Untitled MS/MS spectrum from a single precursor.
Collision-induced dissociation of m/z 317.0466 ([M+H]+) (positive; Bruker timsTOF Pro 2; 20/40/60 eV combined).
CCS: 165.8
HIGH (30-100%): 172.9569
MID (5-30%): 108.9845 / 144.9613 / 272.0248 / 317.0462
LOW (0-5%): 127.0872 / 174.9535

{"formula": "C13H14Cl2N2O3", "smiles": "NC(=O)C1(O)CCCN(C(=O)c2ccc(Cl)cc2Cl)C1"}
